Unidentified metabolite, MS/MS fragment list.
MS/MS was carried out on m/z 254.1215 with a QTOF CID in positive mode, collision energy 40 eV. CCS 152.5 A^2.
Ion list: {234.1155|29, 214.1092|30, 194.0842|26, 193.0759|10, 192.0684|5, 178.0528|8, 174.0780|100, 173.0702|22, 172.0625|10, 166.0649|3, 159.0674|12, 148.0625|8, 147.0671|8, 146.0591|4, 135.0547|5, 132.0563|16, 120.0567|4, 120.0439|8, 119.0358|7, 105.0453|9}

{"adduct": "[M+H]+", "neutral_losses": "FH (hydrogen fluoride) to 234.1155", "formula": "C11H13F2N5", "rdbe": "7", "smiles": "CC(F)(F)CNc1ncnc2c1ncn2C1CC1"}
